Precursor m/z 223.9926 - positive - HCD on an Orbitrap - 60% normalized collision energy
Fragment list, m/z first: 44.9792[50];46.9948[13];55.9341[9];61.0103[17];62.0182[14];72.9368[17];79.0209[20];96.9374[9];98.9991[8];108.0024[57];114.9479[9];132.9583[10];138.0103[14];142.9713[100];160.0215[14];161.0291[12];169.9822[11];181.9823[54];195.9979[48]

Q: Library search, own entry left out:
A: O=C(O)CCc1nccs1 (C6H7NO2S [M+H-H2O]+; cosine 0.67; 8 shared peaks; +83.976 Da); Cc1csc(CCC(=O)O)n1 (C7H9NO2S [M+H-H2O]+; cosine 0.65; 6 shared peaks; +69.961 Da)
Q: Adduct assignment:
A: [M+H-H2O]+
Q: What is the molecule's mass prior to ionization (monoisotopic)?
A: 240.9964
Q: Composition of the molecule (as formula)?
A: C10H8ClNO2S
Q: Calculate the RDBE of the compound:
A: 7
Q: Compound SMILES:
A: O=C(O)CCc1nc2cc(Cl)ccc2s1
